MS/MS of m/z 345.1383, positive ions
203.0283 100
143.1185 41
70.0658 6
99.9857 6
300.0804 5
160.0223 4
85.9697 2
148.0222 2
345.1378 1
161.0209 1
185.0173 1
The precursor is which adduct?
[M+H]+
Which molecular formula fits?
C17H20N4O2S
Assigned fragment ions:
203.0283 C10H7N2OS+, 143.1185 C7H15N2O+, 70.0658 C4H8N+
Can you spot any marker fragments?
70.0658 = pyrrolinium (proline/pyrrolidine immonium)
RDBE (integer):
10
Structure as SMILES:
CN(C)C(=O)C1CCCN1C(=O)Nc1cc(-c2ccccc2)ns1
Instrument:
Bruker timsTOF Pro 2
Collision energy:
20/40/60 eV combined
CCS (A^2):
184.1
